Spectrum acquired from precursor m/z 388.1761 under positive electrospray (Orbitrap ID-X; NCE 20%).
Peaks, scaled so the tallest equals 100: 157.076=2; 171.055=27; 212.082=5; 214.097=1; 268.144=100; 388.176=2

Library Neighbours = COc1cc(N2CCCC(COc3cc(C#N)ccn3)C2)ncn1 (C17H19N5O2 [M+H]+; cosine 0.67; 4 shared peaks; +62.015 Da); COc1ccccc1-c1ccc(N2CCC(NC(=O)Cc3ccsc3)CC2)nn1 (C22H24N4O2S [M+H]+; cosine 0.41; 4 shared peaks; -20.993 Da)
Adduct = [M+H]+
Formula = C22H21N5O2
Fragments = 268.144 C16H18N3O+; 212.082 C12H10N3O+; 171.055 C10H7N2O+
Rdbe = 15
Smiles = N#Cc1ccnc(OCC2CCCN(C(=O)c3cccc(-n4cccn4)c3)C2)c1
